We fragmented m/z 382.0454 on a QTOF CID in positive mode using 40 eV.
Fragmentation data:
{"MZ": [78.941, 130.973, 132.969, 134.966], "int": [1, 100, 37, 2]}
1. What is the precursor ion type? [M+H]+
2. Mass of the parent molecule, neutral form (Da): 381.0372
3. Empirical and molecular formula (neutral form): C16H16ClN3O2S2
4. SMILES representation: N#Cc1ccc(S(=O)(=O)N2CCN(Cc3ccc(Cl)s3)CC2)cc1
5. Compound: 4-({4-[(5-chlorothiophen-2-yl)methyl]piperazin-1-yl}sulfonyl)benzonitrile
